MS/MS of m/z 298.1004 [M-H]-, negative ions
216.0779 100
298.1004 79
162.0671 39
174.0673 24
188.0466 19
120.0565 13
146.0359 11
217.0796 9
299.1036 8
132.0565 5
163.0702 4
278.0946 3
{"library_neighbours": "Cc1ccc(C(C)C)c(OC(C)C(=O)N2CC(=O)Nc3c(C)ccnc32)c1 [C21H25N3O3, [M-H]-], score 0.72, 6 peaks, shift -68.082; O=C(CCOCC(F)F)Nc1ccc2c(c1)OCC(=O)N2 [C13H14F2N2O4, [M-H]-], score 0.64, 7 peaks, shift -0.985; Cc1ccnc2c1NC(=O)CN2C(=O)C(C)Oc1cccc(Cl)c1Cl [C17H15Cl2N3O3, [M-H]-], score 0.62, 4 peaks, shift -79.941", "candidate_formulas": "C17H18NO2P (+0.5 ppm), C11H17F4N3S (-0.9 ppm), C13H15F2N3O3 (-1.6 ppm), C10H16F3N3O4 (-5.4 ppm), C8H19ClFN7S (-6.2 ppm); 32 CHNOPSFCl formulas within 10 ppm", "formula": "C13H15F2N3O3", "smiles": "Cc1ccc(-c2cc(NC(=O)CCOCC(F)F)[nH]n2)o1", "instrument": "Bruker timsTOF Pro 2", "collision_energy": "20/40/60 eV combined", "ccs": "193.5"}
